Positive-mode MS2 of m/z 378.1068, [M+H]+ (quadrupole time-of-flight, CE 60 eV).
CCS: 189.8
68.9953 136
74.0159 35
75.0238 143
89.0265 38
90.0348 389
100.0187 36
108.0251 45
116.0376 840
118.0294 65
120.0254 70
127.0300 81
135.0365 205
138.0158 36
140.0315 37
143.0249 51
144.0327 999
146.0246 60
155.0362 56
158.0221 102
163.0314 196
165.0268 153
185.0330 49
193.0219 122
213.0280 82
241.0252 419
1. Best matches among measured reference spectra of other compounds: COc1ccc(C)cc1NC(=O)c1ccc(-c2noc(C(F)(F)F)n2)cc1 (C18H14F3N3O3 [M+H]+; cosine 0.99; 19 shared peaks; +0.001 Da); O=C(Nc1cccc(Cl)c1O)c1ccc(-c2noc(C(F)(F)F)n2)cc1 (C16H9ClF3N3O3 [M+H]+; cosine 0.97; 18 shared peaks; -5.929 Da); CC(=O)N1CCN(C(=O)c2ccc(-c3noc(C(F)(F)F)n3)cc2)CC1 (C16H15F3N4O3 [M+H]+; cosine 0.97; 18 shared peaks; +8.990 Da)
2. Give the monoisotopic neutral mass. 377.0987
3. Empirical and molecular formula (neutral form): C18H14F3N3O3
4. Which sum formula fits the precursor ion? C18H15F3N3O3+
5. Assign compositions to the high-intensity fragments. 213.0280 C9H4F3N2O+, 185.0330 C8H4F3N2+, 68.9953 CF3+
6. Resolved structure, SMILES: COc1cc(C)ccc1NC(=O)c1ccc(-c2noc(C(F)(F)F)n2)cc1
